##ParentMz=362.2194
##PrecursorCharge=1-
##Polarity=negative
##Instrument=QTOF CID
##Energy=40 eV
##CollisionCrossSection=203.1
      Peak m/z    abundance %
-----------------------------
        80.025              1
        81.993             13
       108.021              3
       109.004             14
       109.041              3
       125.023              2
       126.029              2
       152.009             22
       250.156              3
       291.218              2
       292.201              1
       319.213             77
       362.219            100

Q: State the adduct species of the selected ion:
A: [M-H]-
Q: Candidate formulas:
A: C18H29N5O3 (-1.0 ppm), C16H34N3O4P (-5.6 ppm), C17H34ClN3O3 (-6.0 ppm), C14H33N7S2 (+7.7 ppm); 18 CHNOPSFCl formulas within 10 ppm
Q: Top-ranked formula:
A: C18H29N5O3
Q: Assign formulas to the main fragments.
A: 319.213 C17H27N4O2-, 152.009 C5H2N3O3-, 109.041 C5H5N2O-, 109.004 C4HN2O2-, 108.021 C4H2N3O-
Q: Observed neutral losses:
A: CHNO (isocyanic acid) to 319.213
Q: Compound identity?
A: 5-amino-6-{4-[4-(propan-2-yl)cyclohexyl]piperazine-1-carbonyl}-1,2,3,4-tetrahydropyrimidine-2,4-dione
Q: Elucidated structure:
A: C1CC(N2CCN(C(=O)c3[nH]c(=O)[nH]c(=O)c3N)CC2)CCC1C(C)C
